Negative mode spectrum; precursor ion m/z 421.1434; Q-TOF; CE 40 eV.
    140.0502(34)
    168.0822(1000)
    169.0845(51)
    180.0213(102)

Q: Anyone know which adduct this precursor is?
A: [M-H]-
Q: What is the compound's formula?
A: C23H23ClN4O2
Q: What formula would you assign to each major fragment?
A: 180.0213 C9H7ClNO-, 168.0822 C12H10N-, 140.0502 C10H6N-
Q: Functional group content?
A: amide, urea, benzene ring, indole, aryl chloride
Q: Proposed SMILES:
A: NC(=O)NC(CC(=O)N1CC=C(c2c[nH]c3ccccc23)CC1)c1ccccc1Cl
